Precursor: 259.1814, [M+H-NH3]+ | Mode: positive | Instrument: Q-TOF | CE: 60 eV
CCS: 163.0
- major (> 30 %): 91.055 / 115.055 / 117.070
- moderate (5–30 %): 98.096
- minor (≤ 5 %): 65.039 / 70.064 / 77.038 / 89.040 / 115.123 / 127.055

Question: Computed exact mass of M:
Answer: 275.1998
Question: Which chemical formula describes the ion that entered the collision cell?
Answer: C16H23N2O+
Question: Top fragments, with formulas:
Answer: 117.070 C9H9+, 115.055 C9H7+, 98.096 C6H12N+, 91.055 C7H7+
Question: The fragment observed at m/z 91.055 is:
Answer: C7H7+
Question: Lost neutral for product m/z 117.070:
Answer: C7H14N2O
Question: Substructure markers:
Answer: 91.055 = benzyl/tropylium
Question: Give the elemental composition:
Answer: C16H25N3O
Question: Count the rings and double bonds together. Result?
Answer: 6
Question: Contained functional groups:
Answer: amide, primary amine, secondary amine, benzene ring, piperazine
Question: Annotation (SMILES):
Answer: c1ccccc1C(N)CCC(=O)N1CC(C)NC(C)C1
